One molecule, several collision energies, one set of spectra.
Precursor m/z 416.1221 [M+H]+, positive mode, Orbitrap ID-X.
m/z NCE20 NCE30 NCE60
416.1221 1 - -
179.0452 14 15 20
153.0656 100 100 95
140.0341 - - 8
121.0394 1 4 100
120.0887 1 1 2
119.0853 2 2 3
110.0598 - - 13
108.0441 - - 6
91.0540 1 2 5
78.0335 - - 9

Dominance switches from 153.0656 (C7H9N2O2+) to 121.0394 (C6H5N2O+) across the collision energy range.
fragments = 179.0452 C8H7N2O3+, 153.0656 C7H9N2O2+, 121.0394 C6H5N2O+, 110.0598 C6H8NO+
formula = C21H16F3N3O3
smiles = c1(C(=O)NC(=O)Nc2ccc(-c3ccccc3)c(C(F)(F)F)c2)cnccc1OC
name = S1P1 Agonist III
